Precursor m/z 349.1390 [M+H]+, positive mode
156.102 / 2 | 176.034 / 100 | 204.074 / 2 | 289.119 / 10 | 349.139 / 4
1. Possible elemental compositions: C17H20N2O6 (-1.2 ppm), C16H26FO3PS (-2.0 ppm), C12H20F4N2O5 (+2.6 ppm), C16H23F2O4P (+4.4 ppm); 40 CHNOPSFCl formulas within 5 ppm
2. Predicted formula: C17H20N2O6
3. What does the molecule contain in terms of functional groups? ester, amide, alcohol, methoxy, benzene ring, piperidine
4. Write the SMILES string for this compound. COC(=O)C(O)C1CCN(C(=O)c2cccc3c2oc(=O)n3C)CC1
5. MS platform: Orbitrap ID-X
6. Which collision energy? NCE 30
